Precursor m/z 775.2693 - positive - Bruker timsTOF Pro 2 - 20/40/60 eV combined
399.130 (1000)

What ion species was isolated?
[2M+Na]+
Monoisotopic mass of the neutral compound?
376.1399
So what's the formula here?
C20H19F3N2O2
